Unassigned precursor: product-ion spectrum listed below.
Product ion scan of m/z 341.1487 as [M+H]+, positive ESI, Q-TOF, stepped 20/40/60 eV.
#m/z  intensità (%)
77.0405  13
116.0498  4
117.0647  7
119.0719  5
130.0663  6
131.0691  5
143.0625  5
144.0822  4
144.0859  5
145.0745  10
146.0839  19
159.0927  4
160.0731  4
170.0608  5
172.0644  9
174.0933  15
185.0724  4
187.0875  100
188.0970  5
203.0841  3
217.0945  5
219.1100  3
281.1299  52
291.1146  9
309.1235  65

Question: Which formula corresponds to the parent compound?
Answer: C19H20N2O4
Question: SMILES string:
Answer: c1ccccc1OCC(=O)Nc1ccc2c(c1)CCC(=O)N2COC
